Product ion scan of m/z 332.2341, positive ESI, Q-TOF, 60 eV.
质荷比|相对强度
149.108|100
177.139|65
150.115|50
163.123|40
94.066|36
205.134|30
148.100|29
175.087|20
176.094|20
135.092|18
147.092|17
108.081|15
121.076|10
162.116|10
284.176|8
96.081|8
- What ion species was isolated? [M+H]+
- What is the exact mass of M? 331.2260
- Which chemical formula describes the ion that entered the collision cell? C19H30N3O2+
- Major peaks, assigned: 177.139 C11H17N2+; 150.115 C9H14N2+; 149.108 C9H13N2+
- Deduce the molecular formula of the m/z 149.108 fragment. C9H13N2+
- For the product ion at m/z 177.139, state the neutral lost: C8H13NO2
- Write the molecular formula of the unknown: C19H29N3O2
- Index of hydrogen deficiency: 7
- Which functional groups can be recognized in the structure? amide; alcohol; pyrrolidine; pyrimidine
- Identify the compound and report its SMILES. CCC(C)c1nc(C)c(CC(=O)N2CCC3CCC(O)C32)c(C)n1
